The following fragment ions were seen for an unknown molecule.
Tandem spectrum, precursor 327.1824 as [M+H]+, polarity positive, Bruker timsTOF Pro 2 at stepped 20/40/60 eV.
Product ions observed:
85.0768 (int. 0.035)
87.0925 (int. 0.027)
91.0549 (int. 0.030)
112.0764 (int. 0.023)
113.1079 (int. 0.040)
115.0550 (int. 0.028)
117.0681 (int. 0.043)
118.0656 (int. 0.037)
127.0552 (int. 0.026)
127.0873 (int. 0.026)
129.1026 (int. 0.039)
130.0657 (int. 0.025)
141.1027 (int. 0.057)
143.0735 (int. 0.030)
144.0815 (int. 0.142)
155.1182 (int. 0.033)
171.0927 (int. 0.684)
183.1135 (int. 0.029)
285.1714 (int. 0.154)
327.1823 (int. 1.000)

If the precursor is [M+H]+, then M = 327.1824 - 1.0073 = 326.1751 Da.
The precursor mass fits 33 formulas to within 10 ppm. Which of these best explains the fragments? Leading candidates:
C11H22N10S +0.5 ppm, 75%
C9H24FN8O2P +2.3 ppm, 91%
C18H22N4O2 +2.6 ppm, 97%
C11H19FN10O +7.3 ppm, 95%
C23H22N2 -9.7 ppm, 73%
With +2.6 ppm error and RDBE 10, C18H22N4O2 fits the fragments better than the alternatives.
Assigned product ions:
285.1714 C16H21N4O+, loss of ketene (C2H2O)
171.0927 C11H11N2+, loss of C7H12N2O2
155.1182 C8H15N2O+, loss of C10H8N2O
141.1027 C7H13N2O+, loss of C11H10N2O
129.1026 C6H13N2O+, loss of C12H10N2O
113.1079 C6H13N2+, loss of C12H10N2O2
85.0768 C4H9N2+, loss of C14H14N2O2
Assign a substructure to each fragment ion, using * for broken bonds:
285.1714 *N1CCN(C(=O)C(C)n2cc(-c3ccccc3)cn2)CC1
171.0927 *C(C)n1cc(-c2ccccc2)cn1
141.1027 *C(C)C(=O)N1CCN(*)CC1
129.1026 *N1CCN(C(C)=O)CC1
Output: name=1-(4-acetylpiperazin-1-yl)-2-(4-phenyl-1H-pyrazol-1-yl)propan-1-one; formula=C18H22N4O2; smiles=C1CN(C(C)=O)CCN1C(=O)C(C)n1cc(-c2ccccc2)cn1
